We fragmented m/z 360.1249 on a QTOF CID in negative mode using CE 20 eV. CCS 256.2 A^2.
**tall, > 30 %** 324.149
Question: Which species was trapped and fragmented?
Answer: [M+Cl]-
Question: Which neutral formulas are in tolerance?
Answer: C16H24ClN3O2 (-0.6 ppm), C9H24ClN9S (-2.7 ppm), C13H24FNO7 (+5.6 ppm), C14H29ClNO3P (-5.7 ppm); 30 CHNOPSFCl formulas within 10 ppm
Question: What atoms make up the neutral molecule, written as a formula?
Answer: C16H24ClN3O2
Question: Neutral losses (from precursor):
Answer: ClH (hydrogen chloride) to 324.149
Question: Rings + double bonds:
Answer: 6
Question: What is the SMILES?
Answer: CC(CCN1CCN(C)CC1)NC(=O)c1cc(O)ccc1Cl
